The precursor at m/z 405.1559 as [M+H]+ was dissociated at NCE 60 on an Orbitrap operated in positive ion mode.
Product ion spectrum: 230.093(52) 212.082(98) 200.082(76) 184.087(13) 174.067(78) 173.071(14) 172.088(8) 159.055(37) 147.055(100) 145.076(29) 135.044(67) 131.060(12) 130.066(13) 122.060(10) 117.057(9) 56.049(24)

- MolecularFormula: C22H20N4O4
- Top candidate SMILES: O=C(CC1COc2ccccc2O1)N1CC(n2nc(-c3ccncc3)ccc2=O)C1
